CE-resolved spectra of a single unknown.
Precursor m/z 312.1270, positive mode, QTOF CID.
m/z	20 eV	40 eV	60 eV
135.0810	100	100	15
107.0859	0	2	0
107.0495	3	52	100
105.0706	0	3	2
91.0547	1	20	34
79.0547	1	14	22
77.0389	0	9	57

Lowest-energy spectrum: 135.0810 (C9H11O+) on top. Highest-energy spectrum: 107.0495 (C7H7O+) on top.
Q: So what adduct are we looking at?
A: [M+H]+
Q: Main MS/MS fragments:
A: 135.0810 C9H11O+; 107.0495 C7H7O+; 91.0547 C7H7+; 79.0547 C6H7+; 77.0389 C6H5+
Q: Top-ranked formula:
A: C15H21NO4S
Q: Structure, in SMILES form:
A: CCOc1cccc(CNC(=O)C2CCCCS2(=O)=O)c1
